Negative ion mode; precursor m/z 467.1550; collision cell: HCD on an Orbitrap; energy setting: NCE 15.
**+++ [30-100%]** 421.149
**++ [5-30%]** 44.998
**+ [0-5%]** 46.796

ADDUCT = [M+HCOO]-
NEUTRAL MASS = 422.1566
FORMULA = C20H21F3N4O3
RDBE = 11
SMILES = c1ccc(NC(=O)Cn2nc(C(=O)N3CCOCC3)cc2C2CC2)cc1C(F)(F)F
